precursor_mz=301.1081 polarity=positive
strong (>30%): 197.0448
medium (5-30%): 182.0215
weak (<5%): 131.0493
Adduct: [M+H]+
Formula: C17H16O5
Fragments: 197.0448 C9H9O5+; 182.0215 C8H6O5+; 131.0493 C9H7O+
Groups: ketone, phenol, methoxy, benzene ring
Smiles: COc1cc(O)c(O)c(OC)c1C(=O)C=Cc1ccccc1
Instrument: Orbitrap ID-X
Collision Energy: 30% (normalized)
